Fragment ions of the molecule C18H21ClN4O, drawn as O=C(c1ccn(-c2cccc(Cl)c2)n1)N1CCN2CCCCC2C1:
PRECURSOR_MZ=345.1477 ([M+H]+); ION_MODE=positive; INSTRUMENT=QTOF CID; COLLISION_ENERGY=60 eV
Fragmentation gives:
110.9999,6.6 <C6H4Cl+>|114.0345,11.7|115.0418,10.4|141.0451,12.6 <C9H5N2+>|142.0528,74.4 <C9H6N2+>|143.0367,2.3|150.0112,8.5|170.0483,6.1|204.0330,12.3 <C10H7ClN3+>|205.0166,100.0 <C10H6ClN2O+>
